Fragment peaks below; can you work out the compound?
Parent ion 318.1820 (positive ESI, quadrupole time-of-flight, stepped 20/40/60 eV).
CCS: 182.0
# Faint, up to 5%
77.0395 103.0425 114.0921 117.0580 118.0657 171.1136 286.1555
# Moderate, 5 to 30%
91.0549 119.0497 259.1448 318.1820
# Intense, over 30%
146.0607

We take [M+H]+, so the intact neutral weighs 318.1820 - 1.0073 = 317.1747 Da.
Only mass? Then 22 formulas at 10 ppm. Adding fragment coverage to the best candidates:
C10H23N9OS +0.3 ppm, 42%
C8H25FN7O3P +2.1 ppm, 79%
C17H23N3O3 +2.5 ppm, 100%
C11H24N7O2P +5.7 ppm, 42%
The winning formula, C17H23N3O3, shows a +2.5 ppm deviation and RDBE 8.
Assign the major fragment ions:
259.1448 C15H19N2O2+, loss of C2H5NO
146.0607 C9H8NO+, loss of C8H16N2O2
119.0497 C8H7O+, loss of C9H17N3O2
91.0549 C7H7+, loss of C10H17N3O3; benzyl/tropylium
77.0395 C6H5+, loss of C11H19N3O3; phenyl
For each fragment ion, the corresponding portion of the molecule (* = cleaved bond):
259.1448 *C1(COC)CCCN1Cc1ccc(OC)c(C#N)c1
146.0607 *Cc1ccc(OC)c(C#N)c1
119.0497 *Cc1ccc(OC)c(*)c1
Conclusion: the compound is CNC(=O)C1(COC)CCCN1Cc1ccc(OC)c(C#N)c1, formula C17H23N3O3.
